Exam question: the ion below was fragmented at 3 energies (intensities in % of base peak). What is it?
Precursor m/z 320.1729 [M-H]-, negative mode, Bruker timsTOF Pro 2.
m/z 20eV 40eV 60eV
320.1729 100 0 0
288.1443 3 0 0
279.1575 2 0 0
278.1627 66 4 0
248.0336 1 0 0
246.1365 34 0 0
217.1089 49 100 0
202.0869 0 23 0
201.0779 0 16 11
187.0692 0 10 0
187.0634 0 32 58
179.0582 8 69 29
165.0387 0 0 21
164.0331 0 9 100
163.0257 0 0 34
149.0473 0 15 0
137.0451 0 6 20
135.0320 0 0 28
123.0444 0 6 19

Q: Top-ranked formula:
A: C15H23N5O3
Q: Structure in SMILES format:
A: COc1ncnc(N(C)C)c1NC(=O)C1CCCN(C(C)=O)C1
